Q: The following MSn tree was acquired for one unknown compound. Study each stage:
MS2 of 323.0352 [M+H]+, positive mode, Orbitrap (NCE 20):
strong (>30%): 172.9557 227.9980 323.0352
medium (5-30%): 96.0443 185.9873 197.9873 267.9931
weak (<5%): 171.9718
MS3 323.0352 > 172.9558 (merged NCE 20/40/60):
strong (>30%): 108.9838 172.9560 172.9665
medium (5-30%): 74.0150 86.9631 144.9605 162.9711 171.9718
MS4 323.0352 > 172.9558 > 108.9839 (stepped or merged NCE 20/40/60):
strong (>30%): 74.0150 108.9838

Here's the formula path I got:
C15H13Cl2N2O2+ -(C8H10N2O)-> C7H3Cl2O+ -(CHClO)-> C6H2Cl+
formula: C15H12Cl2N2O2
smiles: O=C(c1ccc(Cl)cc1Cl)N1CC(Oc2ccncc2)C1
